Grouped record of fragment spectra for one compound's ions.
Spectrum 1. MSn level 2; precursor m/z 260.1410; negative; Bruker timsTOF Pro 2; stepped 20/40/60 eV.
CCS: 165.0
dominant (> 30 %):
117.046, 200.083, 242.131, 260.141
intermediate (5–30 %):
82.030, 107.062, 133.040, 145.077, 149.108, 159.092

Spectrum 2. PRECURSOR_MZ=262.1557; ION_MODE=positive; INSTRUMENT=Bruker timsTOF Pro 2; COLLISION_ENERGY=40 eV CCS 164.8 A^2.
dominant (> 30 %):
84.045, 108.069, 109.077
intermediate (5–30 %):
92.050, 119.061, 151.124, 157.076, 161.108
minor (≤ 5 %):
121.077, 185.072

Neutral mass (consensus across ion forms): 261.1483 from 260.1410 as [M-H]-, 261.1484 from 262.1557 as [M+H]+
Empirical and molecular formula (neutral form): C14H19N3O2
Peak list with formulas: from the [M+H]+ precursor, 151.124 C9H15N2+, 119.061 C7H7N2+, 109.077 C6H9N2+, 108.069 C6H8N2+, 84.045 C4H6NO+
Enter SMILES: CCCNc1ccccc1NC(=O)C1CCC(=O)N1
